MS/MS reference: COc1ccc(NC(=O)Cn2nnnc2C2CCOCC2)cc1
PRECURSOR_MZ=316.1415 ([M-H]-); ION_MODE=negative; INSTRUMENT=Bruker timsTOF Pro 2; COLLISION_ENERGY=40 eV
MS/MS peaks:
Minor, 0-5%: m/z 108.045
Moderate, 5-30%: m/z 107.038 110.061 134.025 167.093
Major, 30-100%: m/z 125.072 153.079
